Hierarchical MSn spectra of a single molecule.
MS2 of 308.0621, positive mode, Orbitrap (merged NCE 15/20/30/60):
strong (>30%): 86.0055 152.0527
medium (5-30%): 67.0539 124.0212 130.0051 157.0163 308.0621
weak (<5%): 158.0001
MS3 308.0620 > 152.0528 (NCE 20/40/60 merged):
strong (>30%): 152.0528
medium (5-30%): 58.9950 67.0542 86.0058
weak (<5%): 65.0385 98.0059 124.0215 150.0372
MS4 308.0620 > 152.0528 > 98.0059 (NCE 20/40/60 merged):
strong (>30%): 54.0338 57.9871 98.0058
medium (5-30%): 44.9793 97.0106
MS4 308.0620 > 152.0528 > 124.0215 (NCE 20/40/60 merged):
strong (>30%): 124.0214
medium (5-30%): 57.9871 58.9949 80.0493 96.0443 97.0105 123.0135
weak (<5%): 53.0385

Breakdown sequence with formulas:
C14H15ClN3OS+ -(C6H5ClN2O)-> C8H10NS+ -(C4H6)-> C4H4NS+
C14H15ClN3OS+ -(C6H5ClN2O)-> C8H10NS+ -(C2H4)-> C6H6NS+
adduct	[M+H]+
formula	C14H14ClN3OS
smiles	O=C(NC1(c2nccs2)CCCC1)c1ncccc1Cl
name	3-chloro-N-[1-(1,3-thiazol-2-yl)cyclopentyl]pyridine-2-carboxamide
